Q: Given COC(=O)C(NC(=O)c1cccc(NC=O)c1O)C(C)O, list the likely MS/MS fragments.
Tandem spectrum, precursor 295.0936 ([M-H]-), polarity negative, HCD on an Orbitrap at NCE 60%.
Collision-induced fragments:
over 30% at m/z 117.0455 120.0451 145.0404 147.0560.
5 to 30% at m/z 41.9982 92.0502 107.0373 146.0482.
